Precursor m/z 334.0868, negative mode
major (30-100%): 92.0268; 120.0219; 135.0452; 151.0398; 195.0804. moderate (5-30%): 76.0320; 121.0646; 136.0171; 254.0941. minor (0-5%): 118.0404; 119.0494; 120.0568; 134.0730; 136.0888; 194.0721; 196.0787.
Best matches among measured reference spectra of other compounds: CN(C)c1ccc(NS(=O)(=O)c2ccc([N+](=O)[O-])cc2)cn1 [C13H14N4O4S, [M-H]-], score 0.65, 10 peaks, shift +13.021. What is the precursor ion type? [M-H]-. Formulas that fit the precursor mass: C15H17N3O4S (+0.3 ppm), C15H14F5NO2 (-1.2 ppm), C14H19ClFNO5 (+1.5 ppm); 75 CHNOPSFCl formulas within 10 ppm. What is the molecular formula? C15H17N3O4S. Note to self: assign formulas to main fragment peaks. 135.0452 C8H7O2-, 119.0494 C8H7O-, 76.0320 C6H4-. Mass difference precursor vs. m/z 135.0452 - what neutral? C7H9N3O2S. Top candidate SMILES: COC(=O)c1ccc(S(=O)(=O)Nc2ccc(N(C)C)nc2)cc1. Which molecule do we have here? methyl 4-{[6-(dimethylamino)pyridin-3-yl]sulfamoyl}benzoate. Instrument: Bruker timsTOF Pro 2. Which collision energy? 60 eV. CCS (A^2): 182.3.
